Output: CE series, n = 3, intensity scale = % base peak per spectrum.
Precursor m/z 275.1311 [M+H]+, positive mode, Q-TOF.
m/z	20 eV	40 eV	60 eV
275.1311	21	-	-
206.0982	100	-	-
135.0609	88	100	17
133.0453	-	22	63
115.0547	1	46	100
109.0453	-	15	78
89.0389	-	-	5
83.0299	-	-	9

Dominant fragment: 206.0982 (C12H13FNO+) at low energy, 115.0547 (C9H7+) at high energy.
Q: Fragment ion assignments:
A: 206.0982 C12H13FNO+, 135.0609 C9H8F+, 133.0453 C9H6F+, 115.0547 C9H7+, 109.0453 C7H6F+
Q: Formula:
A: C14H15FN4O
Q: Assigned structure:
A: O=C(CCn1ccnn1)NC1CC1c1ccc(F)cc1
Q: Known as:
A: N-[(1R,2S)-2-(4-fluorophenyl)cyclopropyl]-3-(1H-1,2,3-triazol-1-yl)propanamide
